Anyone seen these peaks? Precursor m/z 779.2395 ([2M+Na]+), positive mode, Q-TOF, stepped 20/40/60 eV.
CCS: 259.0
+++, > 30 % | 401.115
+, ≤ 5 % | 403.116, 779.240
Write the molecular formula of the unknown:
C18H22N2O5S
